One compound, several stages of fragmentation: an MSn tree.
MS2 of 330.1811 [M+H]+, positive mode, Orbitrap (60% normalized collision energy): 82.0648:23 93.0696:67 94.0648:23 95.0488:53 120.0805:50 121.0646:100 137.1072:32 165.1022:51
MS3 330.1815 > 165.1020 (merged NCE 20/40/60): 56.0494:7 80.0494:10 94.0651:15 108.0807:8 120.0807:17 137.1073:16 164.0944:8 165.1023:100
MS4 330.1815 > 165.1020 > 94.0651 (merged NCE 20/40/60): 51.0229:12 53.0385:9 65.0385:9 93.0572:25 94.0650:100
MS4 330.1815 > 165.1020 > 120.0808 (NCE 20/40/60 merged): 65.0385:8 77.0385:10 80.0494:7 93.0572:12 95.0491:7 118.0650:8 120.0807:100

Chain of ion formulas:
C18H24N3O3+ -(C9H11NO2)-> C9H13N2O+ -(C3H5NO)-> C6H8N+
C18H24N3O3+ -(C9H11NO2)-> C9H13N2O+ -(CH3NO)-> C8H10N+
Determine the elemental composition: C18H23N3O3
Report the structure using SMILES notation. Cc1c(C2CCN(C(=O)C(C)Oc3ccccc3)CC2)noc1N
Compound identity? 1-[4-(5-AMINO-4-METHYL-1,2-OXAZOL-3-YL)PIPERIDIN-1-YL]-2-PHENOXYPROPAN-1-ONE
